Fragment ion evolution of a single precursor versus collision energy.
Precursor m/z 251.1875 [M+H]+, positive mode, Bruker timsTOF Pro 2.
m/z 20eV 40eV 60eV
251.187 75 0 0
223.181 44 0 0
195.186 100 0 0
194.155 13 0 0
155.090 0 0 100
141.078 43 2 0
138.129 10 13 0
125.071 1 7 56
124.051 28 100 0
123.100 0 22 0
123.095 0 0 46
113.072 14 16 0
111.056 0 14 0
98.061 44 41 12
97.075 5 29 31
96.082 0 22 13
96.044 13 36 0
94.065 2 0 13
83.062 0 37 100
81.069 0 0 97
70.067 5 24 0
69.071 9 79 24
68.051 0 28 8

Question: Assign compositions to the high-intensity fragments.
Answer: 141.078 C5H9N4O+; 138.129 C9H16N+; 124.051 C5H6N3O+; 98.061 C5H8NO+; 96.082 C6H10N+; 96.044 C5H6NO+; 94.065 C6H8N+; 81.069 C6H9+
Question: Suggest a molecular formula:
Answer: C13H22N4O
Question: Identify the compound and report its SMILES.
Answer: Cc1c(C(=O)NCC2CCCC2(C)C)nnn1C
Question: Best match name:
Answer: N-[(2,2-dimethylcyclopentyl)methyl]-1,5-dimethyl-1H-1,2,3-triazole-4-carboxamide
